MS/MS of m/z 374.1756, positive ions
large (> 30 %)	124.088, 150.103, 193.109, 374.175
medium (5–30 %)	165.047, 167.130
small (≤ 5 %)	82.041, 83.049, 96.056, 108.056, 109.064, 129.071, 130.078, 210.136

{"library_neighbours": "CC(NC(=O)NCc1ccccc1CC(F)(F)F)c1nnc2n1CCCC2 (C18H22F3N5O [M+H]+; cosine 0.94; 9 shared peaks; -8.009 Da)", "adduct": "[M+H]+", "neutral_mass": "373.1669", "candidate_formulas": "C11H22F3N7O4 (-0.6 ppm), C21H24FNO4 (-1.6 ppm), C19H24ClN5O (+3.7 ppm), C18H25F2NO5 (-4.7 ppm); 70 CHNOPSFCl formulas within 10 ppm", "formula": "C19H24ClN5O", "smiles": "CC(NC(=O)NC1CCCc2ccc(Cl)cc21)c1nnc2n1CCCC2", "instrument": "Bruker timsTOF Pro 2", "collision_energy": "20/40/60 eV combined", "ccs": "184.4"}
